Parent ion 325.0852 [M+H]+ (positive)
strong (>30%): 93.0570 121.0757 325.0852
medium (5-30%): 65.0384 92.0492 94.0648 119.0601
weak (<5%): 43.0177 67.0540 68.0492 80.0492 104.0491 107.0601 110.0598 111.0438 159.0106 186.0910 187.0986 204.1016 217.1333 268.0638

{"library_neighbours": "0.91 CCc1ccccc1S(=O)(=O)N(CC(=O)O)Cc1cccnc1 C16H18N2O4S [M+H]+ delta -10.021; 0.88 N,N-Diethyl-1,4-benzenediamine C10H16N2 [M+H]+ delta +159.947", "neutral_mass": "324.0780", "formula": "C14H16N2O5S", "precursor_ion": "C14H17N2O5S+", "fragments": "121.0757 C7H9N2+; 93.0570 C6H7N+; 92.0492 C6H6N+", "groups": "carboxylic acid; sulfonamide; pyridine; furan", "smiles": "Cc1cc(S(=O)(=O)N(CC(=O)O)Cc2cccnc2)c(C)o1", "instrument": "Orbitrap ID-X, MSn scans merged into one pseudo-MS2", "collision_energy": "merged NCE 15/20/40/60"}
